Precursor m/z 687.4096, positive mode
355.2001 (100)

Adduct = [2M+Na]+
Formula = C19H28N2O3
Fragments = 355.2001 C19H28N2NaO3+
Instrument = Bruker timsTOF Pro 2
Collision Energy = stepped 20/40/60 eV
Ccs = 263.5
